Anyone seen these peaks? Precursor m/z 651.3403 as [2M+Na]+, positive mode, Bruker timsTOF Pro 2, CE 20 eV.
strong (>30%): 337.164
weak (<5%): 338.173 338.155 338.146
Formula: C17H22N4O2
Fragments: 337.164 C17H22N4NaO2+
